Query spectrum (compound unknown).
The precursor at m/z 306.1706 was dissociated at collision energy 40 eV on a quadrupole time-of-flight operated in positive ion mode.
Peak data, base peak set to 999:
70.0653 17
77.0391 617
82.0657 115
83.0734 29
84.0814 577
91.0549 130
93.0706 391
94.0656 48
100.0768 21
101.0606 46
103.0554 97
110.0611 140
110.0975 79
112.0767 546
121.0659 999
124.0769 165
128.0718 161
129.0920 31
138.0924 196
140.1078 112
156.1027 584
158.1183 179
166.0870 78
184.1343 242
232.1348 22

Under [M+H]+, neutral M equals 306.1706 - 1.0073 = 305.1633 Da.
Mass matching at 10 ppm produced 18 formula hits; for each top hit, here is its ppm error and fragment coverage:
C10H23N7O2S -0.2 ppm, 98%
C17H23NO4 +2.0 ppm, 100%
C11H24N5O3P +5.4 ppm, 98%
C10H20FN7O3 +7.1 ppm, 98%
Fragment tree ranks C17H23NO4 first (+2.0 ppm, RDBE 7).
Subformula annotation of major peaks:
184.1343 C10H18NO2+, loss of C7H6O2
158.1183 C8H16NO2+, loss of C9H8O2
156.1027 C8H14NO2+, loss of C9H10O2
138.0924 C8H12NO+, loss of C9H12O3
121.0659 C8H9O+, loss of C9H15NO3
112.0767 C6H10NO+, loss of C11H14O3
93.0706 C7H9+, loss of C10H15NO4
84.0814 C5H10N+, loss of C12H14O4; tetrahydropyridinium (piperidine type)
77.0391 C6H5+, loss of C11H19NO4; phenyl
Bond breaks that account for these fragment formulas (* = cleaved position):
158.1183 *N1CCCC(C(=O)OCC)C1
156.1027 *N1CCCC(C(=O)OCC)C1
138.0924 *C1CCCN(C(=O)C(*)C)C1
121.0659 *C(C)Oc1ccccc1
Which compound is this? ethyl 1-(2-phenoxypropanoyl)piperidine-3-carboxylate, C17H23NO4, SMILES CCOC(=O)C1CCCN(C(=O)C(C)Oc2ccccc2)C1.
